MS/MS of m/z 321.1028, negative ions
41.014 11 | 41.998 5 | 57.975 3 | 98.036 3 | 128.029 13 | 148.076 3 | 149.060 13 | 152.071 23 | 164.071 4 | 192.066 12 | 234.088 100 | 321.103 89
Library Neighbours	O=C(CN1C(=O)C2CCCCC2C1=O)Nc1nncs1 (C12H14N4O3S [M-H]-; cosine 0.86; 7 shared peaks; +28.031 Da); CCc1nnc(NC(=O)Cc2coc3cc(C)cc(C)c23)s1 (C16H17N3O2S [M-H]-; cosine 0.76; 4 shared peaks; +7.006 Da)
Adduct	[M-H]-
Formula	C14H18N4O3S
Smiles	CCc1nnc(NC(=O)CN2C(=O)C3CCCCC3C2=O)s1
Name	2-(1,3-dioxo-octahydro-1H-isoindol-2-yl)-N-(5-ethyl-1,3,4-thiadiazol-2-yl)acetamide
Instrument	Orbitrap ID-X
Collision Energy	stepped or merged NCE 20/45/60
